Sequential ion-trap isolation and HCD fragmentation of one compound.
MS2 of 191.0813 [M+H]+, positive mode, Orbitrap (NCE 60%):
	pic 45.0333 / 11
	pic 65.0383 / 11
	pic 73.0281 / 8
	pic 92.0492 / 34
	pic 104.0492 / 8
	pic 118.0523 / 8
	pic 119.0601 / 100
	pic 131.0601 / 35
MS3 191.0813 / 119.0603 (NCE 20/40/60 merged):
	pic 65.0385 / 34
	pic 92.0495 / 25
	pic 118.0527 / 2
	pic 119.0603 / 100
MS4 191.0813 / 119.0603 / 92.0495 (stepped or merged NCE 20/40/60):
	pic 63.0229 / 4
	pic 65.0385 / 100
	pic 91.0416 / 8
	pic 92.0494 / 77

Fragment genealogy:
C10H11N2O2+, minus C3H4O2 gives C7H7N2+, minus CHN gives C6H6N+
formula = C10H10N2O2
smiles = O=C(O)CCn1cnc2ccccc21
